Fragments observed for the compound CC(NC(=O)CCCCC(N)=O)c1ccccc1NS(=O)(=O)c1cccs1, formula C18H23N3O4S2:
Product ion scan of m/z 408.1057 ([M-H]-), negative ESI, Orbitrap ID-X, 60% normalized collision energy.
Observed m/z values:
peaks:
  41.998: 424
  82.996: 1000
  107.061: 177
  125.071: 256
  146.957: 724
  264.015: 253
  281.042: 213
